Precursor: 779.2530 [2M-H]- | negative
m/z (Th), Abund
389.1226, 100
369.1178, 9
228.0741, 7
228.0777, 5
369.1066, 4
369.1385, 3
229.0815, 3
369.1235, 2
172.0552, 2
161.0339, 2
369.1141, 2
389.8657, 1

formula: C19H17F3N4O2
fragments: 389.1226 C19H16F3N4O2-, 228.0777 C12H10N3O2-
groups: amide, benzene ring, pyridine, imidazole, trifluoromethyl
smiles: Cc1ncc(C(F)(F)F)cc1C(=O)Nc1ccc2[nH]c(C3CCCO3)nc2c1
instrument: Bruker timsTOF Pro 2
collision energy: 60 eV
ccs: 269.3
